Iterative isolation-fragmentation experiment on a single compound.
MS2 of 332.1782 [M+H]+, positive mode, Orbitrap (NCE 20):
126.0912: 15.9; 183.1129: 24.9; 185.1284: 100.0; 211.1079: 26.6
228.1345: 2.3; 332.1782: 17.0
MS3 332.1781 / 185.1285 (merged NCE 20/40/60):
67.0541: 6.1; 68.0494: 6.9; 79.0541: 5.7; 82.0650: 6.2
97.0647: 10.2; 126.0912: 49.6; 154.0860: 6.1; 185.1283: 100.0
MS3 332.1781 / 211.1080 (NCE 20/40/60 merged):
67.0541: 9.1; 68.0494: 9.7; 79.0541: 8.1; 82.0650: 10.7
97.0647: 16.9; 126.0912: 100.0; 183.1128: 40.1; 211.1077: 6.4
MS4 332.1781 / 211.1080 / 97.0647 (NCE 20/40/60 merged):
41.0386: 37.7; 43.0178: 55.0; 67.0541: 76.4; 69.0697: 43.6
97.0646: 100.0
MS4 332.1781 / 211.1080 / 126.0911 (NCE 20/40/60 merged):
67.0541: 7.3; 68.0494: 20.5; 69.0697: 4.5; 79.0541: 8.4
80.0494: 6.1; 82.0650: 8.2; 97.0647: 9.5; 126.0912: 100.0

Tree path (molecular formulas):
C15H24F2N3O3+, minus C6H7F2NO gives C9H17N2O2+
C15H24F2N3O3+, minus C5H9F2N gives C10H15N2O3+, minus C4H6N2O2 gives C6H9O+
C15H24F2N3O3+, minus C5H9F2N gives C10H15N2O3+, minus C3H3NO2 gives C7H12NO+
formula	C15H23F2N3O3
smiles	CNC(=O)C12CCOCC1CN(C(=O)NC1CCC(F)(F)C1)C2
name	rac-(3aR,7aR)-N2-(3,3-difluorocyclopentyl)-N7a-methyl-octahydropyrano[3,4-c]pyrrole-2,7a-dicarboxamide
